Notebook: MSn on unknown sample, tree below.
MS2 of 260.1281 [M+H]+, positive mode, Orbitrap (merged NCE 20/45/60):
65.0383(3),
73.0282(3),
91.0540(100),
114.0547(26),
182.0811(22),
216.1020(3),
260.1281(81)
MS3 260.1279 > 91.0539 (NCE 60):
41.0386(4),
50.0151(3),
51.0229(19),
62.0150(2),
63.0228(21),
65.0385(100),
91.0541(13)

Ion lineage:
C15H18NO3+ -(C8H11NO3)-> C7H7+
Elemental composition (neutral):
C15H17NO3
Canonical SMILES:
O=C1N(Cc2ccccc2)CC2(OCCO2)C12CC2
